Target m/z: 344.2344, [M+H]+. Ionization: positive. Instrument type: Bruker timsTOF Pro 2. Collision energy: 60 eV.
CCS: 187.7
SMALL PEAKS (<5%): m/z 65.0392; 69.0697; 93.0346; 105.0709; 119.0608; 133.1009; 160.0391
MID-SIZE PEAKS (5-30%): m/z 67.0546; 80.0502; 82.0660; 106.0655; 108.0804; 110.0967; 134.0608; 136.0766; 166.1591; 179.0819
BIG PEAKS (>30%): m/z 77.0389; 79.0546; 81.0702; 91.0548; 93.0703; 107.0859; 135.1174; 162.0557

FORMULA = C20H29N3O2
SMILES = CCc1c(C(=O)N(C)C2C3CC4CC(C3)CC2C4)[nH]c(C)c1C(N)=O
